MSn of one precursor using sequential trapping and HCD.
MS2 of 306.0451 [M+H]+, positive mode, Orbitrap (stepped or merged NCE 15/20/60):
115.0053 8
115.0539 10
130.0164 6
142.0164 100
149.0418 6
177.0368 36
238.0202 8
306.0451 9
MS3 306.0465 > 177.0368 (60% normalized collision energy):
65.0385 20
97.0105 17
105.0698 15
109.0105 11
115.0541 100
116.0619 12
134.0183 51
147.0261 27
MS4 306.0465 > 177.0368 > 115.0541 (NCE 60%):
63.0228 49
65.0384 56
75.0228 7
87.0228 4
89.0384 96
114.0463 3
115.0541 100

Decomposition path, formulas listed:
C14H13ClN3OS+ -(C4H4ClN3)-> C10H9OS+ -(CH2OS)-> C9H7+
- What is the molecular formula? C14H12ClN3OS
- Give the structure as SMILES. Clc1cnc(NCC(c2ccsc2)c2ccco2)nc1
